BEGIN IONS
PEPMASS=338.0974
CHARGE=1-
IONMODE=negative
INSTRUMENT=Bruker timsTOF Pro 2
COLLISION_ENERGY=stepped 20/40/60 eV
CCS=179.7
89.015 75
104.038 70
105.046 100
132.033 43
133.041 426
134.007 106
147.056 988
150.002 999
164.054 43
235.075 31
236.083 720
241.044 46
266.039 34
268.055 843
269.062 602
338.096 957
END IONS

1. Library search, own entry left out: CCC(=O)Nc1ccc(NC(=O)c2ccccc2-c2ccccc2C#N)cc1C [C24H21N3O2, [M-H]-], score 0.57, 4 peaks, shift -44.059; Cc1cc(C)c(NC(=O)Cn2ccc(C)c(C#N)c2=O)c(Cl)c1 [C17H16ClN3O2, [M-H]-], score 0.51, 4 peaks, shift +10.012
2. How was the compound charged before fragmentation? [M-H]-
3. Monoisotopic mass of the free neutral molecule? 339.1041
4. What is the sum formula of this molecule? C18H17N3O2S
5. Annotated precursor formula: C18H16N3O2S-
6. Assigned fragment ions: 268.055 C14H10N3OS-; 150.002 C7H4NOS-; 147.056 C8H7N2O-
7. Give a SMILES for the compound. C=CCSc1ccccc1NC(=O)Cn1ccc(C)c(C#N)c1=O
